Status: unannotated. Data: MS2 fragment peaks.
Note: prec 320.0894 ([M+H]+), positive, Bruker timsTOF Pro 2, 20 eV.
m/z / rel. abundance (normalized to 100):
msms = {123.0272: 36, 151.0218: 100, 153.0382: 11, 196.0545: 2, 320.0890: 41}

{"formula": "C15H17N3OS2", "smiles": "O=C(c1sccc1C1CC1)N1CCN(c2nccs2)CC1"}
